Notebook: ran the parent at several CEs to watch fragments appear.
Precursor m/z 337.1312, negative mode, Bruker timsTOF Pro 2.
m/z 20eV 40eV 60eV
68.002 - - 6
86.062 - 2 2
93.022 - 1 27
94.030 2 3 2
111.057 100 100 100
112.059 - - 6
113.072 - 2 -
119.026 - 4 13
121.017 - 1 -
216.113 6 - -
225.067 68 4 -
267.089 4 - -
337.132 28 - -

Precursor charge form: [M-H]-. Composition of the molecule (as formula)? C18H18N4O3. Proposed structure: CCCc1nc(C(NC(=O)c2ccc(O)nc2)c2ccccc2)no1.
